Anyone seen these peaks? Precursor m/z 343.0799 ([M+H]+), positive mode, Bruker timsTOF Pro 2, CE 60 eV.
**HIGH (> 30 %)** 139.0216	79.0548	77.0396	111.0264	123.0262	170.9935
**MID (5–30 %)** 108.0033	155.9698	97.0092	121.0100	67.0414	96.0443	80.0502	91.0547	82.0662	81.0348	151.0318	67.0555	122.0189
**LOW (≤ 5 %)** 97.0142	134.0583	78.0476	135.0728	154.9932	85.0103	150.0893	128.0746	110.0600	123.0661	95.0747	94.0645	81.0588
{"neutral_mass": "342.0708", "precursor_ion": "C14H19N2O4S2+", "fragments": "111.0264 C6H7S+; 79.0548 C6H7+; 77.0396 C6H5+", "formula": "C14H18N2O4S2", "smiles": "CSc1ccc(S(=O)(=O)N2CC3(CC(O)CNC3=O)C2)cc1"}
